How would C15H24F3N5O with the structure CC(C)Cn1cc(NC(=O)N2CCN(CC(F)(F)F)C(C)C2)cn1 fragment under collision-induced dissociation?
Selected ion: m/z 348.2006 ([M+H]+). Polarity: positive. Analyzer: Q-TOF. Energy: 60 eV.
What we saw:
<pre>
	110.035/100 [C4H4N3O+]
	126.052/10 [C4H7F3N+]
	106.046/8 [C4H6F2N+]
	82.040/6 [C3H4N3+]
	140.066/3 [C5H9F3N+]
	111.035/2
</pre>
CCS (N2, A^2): 188.5
